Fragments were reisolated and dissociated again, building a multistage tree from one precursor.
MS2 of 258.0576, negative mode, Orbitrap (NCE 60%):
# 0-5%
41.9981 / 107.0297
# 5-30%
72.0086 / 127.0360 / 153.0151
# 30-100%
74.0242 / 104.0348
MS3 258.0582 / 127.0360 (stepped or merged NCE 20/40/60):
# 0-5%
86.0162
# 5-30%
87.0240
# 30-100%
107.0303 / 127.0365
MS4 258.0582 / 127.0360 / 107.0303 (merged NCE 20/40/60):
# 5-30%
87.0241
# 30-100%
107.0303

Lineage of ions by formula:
C11H10F2NO4-, minus C4H5NO4 gives C7H5F2-, minus FH gives C7H4F-
How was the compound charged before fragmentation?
[M-H]-
Chemical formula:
C11H11F2NO4
Candidate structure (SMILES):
O=C(Cc1ccc(F)c(F)c1)NC(CO)C(=O)O
